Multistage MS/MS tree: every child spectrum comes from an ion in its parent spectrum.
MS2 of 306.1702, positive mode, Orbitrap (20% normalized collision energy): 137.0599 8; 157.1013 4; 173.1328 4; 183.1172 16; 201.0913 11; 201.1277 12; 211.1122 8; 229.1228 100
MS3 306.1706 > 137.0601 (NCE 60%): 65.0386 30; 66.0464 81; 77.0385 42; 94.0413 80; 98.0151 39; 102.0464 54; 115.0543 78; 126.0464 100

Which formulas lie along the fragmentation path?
C17H24NO4+ -(C9H15NO2)-> C8H9O2+
adduct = [M+NH4]+
formula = C17H20O4
np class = Terpenoids > Sesquiterpenoids > Guaiane sesquiterpenoids
name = Zaluzanin D
smiles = C=C1C(=O)OC2C1CCC(=C)C1CC(OC(C)=O)C(=C)C12
reported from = Zaluzania triloba, Zaluzania angusta
